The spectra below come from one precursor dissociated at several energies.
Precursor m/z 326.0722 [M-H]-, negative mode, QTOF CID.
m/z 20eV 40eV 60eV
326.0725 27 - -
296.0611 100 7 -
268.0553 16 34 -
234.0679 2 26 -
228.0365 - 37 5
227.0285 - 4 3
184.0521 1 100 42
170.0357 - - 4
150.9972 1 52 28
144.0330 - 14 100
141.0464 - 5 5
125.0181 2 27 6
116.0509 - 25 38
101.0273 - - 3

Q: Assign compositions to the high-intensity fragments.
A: 296.0611 C14H10N5OS-, 150.9972 C6H3N2OS-, 125.0181 C5H5N2S-
Q: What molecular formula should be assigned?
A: C15H13N5O2S
Q: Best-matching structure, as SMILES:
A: O=C(Nc1nc2c(s1)COCC2)c1ccc(-n2ccnn2)cc1
